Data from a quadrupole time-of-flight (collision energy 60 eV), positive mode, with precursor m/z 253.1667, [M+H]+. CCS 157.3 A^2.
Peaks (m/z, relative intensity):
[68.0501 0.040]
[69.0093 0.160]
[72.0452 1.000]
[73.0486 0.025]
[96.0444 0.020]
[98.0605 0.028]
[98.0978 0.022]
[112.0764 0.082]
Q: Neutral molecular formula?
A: C12H20N4O2
Q: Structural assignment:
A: CN(C)C(=O)C1CCN(c2nc(C(C)C)no2)C1
